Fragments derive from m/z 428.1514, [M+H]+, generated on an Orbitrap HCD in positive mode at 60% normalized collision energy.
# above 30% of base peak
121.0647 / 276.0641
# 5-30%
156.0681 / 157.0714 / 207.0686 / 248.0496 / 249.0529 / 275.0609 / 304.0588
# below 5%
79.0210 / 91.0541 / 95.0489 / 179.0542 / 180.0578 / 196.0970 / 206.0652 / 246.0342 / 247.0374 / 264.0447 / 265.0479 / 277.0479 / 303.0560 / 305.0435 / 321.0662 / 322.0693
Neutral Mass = 427.1453
Precursor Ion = C23H26NO5S+
Fragments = 276.0641 C17H10NO3+; 275.0609 C14H13NO3S+; 121.0647 C8H9O+
Diagnostic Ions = 121.0647 = methoxybenzyl, 91.0541 = benzyl/tropylium
Formula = C23H25NO5S
Rdbe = 12
Groups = amide, methoxy, benzene ring, thiophene
Name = VII-31
Smiles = COc1ccc(CN(C(=O)Cc2cccs2)c2cc(OC)c(OC)c(OC)c2)cc1
